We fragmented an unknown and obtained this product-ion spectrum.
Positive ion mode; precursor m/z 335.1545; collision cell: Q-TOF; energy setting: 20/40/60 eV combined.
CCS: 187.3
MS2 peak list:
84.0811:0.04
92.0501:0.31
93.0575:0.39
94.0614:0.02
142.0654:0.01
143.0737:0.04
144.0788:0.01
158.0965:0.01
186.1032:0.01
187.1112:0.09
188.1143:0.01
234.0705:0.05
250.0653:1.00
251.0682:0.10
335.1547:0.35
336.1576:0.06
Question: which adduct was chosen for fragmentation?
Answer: [M+H]+
Question: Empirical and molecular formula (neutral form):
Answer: C16H22N4O2S
Question: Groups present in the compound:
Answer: sulfonamide, pyridine, pyrazole
Question: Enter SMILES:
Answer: CCN(C1CC1)S(=O)(=O)c1c(C)nn(Cc2cccnc2)c1C
Question: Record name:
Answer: N-cyclopropyl-N-ethyl-3,5-dimethyl-1-[(pyridin-3-yl)methyl]-1H-pyrazole-4-sulfonamide
